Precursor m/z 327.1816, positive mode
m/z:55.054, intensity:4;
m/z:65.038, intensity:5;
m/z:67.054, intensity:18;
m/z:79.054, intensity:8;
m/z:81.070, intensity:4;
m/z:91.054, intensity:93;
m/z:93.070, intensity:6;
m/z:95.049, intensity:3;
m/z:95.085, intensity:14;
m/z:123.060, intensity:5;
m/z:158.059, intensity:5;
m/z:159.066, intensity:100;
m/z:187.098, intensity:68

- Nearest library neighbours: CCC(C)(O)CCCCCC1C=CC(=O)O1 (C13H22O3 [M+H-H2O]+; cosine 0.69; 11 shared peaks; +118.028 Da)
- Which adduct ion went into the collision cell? [M+H]+
- Formula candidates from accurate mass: C18H22N4O2 (+0.1 ppm), C12H28Cl2N6 (-2.8 ppm), C15H23FN4O3 (-3.4 ppm), C15H28F2O3S (+4.9 ppm); 18 CHNOPSFCl formulas within 5 ppm
- Which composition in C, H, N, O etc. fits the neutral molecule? C18H22N4O2
- State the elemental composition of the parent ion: C18H23N4O2+
- Determine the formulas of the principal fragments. 187.098 C10H11N4+, 159.066 C8H7N4+, 158.059 C8H6N4+, 95.085 C7H11+, 93.070 C7H9+, 91.054 C7H7+, 79.054 C6H7+, 67.054 C5H7+
- Translate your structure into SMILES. CCn1c(NC(=O)CCC2CCOCC2)nc2cc(C#N)ccc21
- Instrument: Orbitrap ID-X
- CE: 60% (normalized)
